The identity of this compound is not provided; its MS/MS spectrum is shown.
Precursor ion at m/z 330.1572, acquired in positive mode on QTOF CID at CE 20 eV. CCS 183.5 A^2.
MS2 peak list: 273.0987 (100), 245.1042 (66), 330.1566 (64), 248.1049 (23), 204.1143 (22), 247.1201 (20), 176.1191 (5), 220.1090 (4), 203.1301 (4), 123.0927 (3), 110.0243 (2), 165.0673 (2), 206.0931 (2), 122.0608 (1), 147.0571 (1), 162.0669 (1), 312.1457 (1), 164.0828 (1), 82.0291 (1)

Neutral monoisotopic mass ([M+H]+): 330.1572 - 1.0073 = 329.1499 Da
Exam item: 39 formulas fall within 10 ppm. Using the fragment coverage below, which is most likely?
C14H24N3O4P -1.6 ppm, 100%
C16H19N5O3 +3.4 ppm, 100%
C11H20ClN9O +6.0 ppm, 100%
C10H20N9O2P +6.6 ppm, 100%
Rather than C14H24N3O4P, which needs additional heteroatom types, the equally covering C16H19N5O3 is selected (+3.4 ppm, RDBE 10).
Candidate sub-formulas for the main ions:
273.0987 C13H13N4O3+, loss of C3H7N
248.1049 C12H14N3O3+, loss of C4H6N2
247.1201 C12H15N4O2+, loss of C4H5NO
245.1042 C12H13N4O2+, loss of C4H7NO
220.1090 C11H14N3O2+, loss of C5H6N2O
204.1143 C11H14N3O+, loss of C5H6N2O2
176.1191 C10H14N3+, loss of C6H6N2O3
In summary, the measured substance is Cc1cc(C(=O)NC2CC(=O)N(C3CC3)C2c2ccnn2C)on1, of composition C16H19N5O3.
